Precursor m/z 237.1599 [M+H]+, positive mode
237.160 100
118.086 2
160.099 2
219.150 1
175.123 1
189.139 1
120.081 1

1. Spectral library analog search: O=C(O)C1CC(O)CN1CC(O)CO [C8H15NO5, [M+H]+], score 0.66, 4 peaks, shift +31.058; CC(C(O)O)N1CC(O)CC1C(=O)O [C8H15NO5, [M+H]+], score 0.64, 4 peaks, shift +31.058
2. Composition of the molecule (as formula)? C13H20N2O2
3. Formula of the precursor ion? C13H21N2O2+
4. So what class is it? Diazinanes / Piperazines
5. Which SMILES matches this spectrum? c1cccc(N2CCN(CC(O)CO)CC2)c1
6. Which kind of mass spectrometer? Orbitrap ID-X
7. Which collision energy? 20% (normalized)
